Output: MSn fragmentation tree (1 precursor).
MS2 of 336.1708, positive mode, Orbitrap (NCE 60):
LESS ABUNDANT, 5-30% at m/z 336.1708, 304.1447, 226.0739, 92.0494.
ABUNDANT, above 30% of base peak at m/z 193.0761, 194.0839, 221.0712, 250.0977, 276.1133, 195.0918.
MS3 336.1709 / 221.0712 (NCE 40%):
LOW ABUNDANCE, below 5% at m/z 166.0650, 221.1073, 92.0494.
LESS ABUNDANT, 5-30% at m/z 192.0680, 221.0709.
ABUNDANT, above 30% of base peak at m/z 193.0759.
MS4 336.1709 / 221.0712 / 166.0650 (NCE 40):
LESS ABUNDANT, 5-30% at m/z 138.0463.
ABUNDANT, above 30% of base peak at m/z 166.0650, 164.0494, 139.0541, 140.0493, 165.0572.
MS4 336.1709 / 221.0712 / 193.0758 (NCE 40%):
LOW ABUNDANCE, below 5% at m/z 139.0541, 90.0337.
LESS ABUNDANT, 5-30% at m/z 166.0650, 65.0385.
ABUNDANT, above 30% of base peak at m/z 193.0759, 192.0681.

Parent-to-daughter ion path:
C20H22N3O2+, minus C6H13NO gives C14H9N2O+, minus C2HNO gives C12H8N+
C20H22N3O2+, minus C6H13NO gives C14H9N2O+, minus CO gives C13H9N2+
Adduct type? [M+H]+
Identify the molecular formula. C20H21N3O2
Which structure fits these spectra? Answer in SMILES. COC1CCCN(C(=O)c2ccc(-n3cnc4ccccc43)cc2)C1
